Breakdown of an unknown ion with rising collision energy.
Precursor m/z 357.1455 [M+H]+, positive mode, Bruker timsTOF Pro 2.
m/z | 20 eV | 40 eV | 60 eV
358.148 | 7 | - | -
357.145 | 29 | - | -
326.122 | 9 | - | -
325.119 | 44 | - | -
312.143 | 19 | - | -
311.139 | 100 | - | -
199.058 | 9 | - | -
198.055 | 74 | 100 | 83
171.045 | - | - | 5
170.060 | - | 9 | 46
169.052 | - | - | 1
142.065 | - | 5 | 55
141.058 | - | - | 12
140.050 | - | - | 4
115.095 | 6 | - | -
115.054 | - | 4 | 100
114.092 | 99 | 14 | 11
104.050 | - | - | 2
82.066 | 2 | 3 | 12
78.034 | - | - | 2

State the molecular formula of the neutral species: C19H20N2O5
Which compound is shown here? 2-(methoxymethyl)-1-(3-phenoxypyridine-2-carbonyl)pyrrolidine-2-carboxylic acid
Candidate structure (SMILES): COCC1(C(=O)O)CCCN1C(=O)c1ncccc1Oc1ccccc1
